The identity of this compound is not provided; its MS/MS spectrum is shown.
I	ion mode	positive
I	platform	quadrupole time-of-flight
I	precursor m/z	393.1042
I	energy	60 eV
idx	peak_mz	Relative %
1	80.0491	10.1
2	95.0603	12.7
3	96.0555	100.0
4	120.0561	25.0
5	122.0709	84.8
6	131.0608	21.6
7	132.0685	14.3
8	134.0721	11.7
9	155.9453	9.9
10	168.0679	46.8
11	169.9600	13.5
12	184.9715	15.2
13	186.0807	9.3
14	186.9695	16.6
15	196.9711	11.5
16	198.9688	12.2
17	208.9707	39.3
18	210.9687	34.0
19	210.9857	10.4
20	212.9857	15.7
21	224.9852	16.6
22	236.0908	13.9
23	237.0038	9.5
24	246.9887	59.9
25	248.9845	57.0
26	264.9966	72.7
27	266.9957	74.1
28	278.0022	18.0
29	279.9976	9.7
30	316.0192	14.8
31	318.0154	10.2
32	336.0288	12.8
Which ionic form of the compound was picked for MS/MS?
[M+H]+
Assigned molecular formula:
C16H21BrN6O
Annotation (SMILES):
CC(C)n1cnnc1C1CCCN(c2cc(Br)cnc2C(N)=O)C1
